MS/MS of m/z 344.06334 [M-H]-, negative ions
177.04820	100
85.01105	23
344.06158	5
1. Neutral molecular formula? C17H16ClN3OS
2. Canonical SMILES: CCc1nc(-n2cccc2)sc1C(=O)NCc1ccccc1Cl
3. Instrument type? Orbitrap ID-X
4. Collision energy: NCE 20
